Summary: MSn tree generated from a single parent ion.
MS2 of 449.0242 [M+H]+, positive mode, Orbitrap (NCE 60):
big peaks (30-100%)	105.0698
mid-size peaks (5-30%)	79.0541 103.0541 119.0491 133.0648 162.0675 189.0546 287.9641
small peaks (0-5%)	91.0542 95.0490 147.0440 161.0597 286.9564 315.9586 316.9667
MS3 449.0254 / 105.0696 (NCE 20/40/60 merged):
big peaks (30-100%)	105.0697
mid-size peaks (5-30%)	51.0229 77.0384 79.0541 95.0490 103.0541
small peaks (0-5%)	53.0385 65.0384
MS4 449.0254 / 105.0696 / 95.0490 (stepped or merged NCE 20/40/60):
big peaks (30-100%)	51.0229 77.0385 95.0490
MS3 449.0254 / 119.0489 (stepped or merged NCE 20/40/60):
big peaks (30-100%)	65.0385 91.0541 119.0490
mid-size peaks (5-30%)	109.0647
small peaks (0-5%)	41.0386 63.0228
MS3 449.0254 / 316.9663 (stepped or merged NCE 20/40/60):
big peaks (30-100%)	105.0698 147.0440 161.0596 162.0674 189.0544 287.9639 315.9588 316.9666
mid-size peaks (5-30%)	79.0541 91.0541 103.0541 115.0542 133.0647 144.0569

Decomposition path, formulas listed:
C20H18IO4+, minus C12H9IO4 gives C8H9+
C20H18IO4+, minus C12H11IO3 gives C8H7O+
C20H18IO4+, minus C9H8O gives C11H10IO3+
Question: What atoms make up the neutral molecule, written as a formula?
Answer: C20H17IO4
Question: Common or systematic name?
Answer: 8-iodo-3,4-dimethyl-7-[2-(4-methylphenyl)-2-oxoethoxy]-2H-chromen-2-one
Question: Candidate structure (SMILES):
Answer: Cc1ccc(C(=O)COc2ccc3c(C)c(C)c(=O)oc3c2I)cc1
